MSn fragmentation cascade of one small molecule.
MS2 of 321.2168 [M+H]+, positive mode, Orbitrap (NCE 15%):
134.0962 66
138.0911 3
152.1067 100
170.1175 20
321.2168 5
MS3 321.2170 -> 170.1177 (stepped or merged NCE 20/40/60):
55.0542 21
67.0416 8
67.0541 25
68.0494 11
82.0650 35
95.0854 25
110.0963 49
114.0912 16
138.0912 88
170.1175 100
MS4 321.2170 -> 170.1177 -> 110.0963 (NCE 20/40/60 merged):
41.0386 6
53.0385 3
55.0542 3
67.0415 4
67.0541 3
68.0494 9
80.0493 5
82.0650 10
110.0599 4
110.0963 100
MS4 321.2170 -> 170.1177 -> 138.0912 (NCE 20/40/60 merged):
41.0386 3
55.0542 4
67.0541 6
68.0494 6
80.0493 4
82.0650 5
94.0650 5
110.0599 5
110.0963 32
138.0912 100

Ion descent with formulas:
C18H29N2O3+ -(C9H13NO)-> C9H16NO2+ -(C2H4O2)-> C7H12N+
C18H29N2O3+ -(C9H13NO)-> C9H16NO2+ -(CH4O)-> C8H12NO+
FORMULA	C18H28N2O3
SMILES	COC(C1CCCN1)C(C)C(=O)NC(C)C(O)c1ccccc1
NAME	Dap-NE
